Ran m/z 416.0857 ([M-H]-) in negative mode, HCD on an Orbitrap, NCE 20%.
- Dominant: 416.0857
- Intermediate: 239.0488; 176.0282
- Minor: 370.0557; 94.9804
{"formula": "C18H19N5O3S2", "smiles": "Cc1ccc(S(N)(=O)=O)cc1C(=O)N1CCN(c2ncnc3sccc23)CC1"}
